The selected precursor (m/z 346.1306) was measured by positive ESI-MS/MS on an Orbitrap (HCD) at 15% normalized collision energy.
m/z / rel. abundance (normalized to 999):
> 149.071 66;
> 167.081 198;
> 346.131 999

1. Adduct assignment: [M+H]+
2. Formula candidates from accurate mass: C18H20ClN3O2 (-3.1 ppm), C9H22ClFN7O2P (-3.5 ppm), C15H23NO6S (-3.7 ppm), C10H22Cl2FN7O (-4.0 ppm); 33 CHNOPSFCl formulas within 5 ppm
3. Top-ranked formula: C18H20ClN3O2
4. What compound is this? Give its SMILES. Cn1nc(C(=O)N2CCC(Oc3ccccc3Cl)C2)cc1C1CC1
